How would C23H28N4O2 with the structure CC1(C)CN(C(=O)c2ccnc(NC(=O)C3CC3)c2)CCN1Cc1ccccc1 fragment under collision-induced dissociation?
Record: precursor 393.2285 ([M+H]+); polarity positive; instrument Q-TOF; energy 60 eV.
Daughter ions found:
[91.0550,999](C7H7+)  [218.1292,150](C12H16N3O+)  [189.0666,97](C10H9N2O2+)  [121.0404,88](C6H5N2O+)  [164.0824,73](C8H10N3O+)  [286.1559,57](C16H20N3O2+)  [133.0765,57](C8H9N2+)  [161.0716,55](C9H9N2O+)  [69.0344,48](C4H5O+)  [192.1134,31](C10H14N3O+)  [93.0459,31](C5H5N2+)  [116.0500,29](C8H6N+)  [147.0558,26](C8H7N2O+)  [219.1281,24]
